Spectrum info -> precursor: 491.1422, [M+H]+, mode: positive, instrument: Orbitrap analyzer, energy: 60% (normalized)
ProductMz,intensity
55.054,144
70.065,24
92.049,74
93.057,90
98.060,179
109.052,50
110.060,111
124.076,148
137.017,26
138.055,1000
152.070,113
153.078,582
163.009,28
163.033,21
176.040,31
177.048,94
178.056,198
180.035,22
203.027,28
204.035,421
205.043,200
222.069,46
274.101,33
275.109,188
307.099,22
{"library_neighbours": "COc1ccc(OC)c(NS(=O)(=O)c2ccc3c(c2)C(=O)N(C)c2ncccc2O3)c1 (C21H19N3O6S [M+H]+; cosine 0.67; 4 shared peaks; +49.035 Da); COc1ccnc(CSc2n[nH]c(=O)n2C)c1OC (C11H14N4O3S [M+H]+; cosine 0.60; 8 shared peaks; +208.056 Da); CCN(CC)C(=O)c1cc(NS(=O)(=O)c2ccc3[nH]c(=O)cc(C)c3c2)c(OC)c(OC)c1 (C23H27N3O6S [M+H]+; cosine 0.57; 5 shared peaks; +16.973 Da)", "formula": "C22H26N4O5S2", "precursor_ion": "C22H27N4O5S2+", "rdbe": "12", "class": "Benzene and substituted derivatives / Sulfanilides", "groups": "amide; methoxy; aniline nitrogen; sulfonamide; benzene ring; pyrrolidine; thiazole", "smiles": "COc1ccc(NS(=O)(=O)c2cc(-c3nc(C)c(C(=O)N4CCCC4)s3)n(C)c2)c(OC)c1"}
